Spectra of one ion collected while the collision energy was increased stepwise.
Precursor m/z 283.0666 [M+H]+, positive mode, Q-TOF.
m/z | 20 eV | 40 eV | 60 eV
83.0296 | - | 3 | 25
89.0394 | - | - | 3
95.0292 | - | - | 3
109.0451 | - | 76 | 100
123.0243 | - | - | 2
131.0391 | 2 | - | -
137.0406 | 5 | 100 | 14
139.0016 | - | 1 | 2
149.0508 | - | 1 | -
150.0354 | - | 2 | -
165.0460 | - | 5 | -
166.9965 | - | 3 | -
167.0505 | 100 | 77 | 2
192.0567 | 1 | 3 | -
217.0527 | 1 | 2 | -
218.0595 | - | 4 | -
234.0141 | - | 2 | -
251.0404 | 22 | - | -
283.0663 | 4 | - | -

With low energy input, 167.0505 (C9H8FO2+) is the prominent product ion; with high energy input, 109.0451 (C7H6F+) is.
Formula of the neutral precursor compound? C11H11FN4O2S
What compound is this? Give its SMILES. C(Sc1nnc(N)[nH]1)c1ccc(F)cc1C(=O)OC
Compound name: methyl 2-{[(5-amino-4H-1,2,4-triazol-3-yl)sulfanyl]methyl}-5-fluorobenzoate
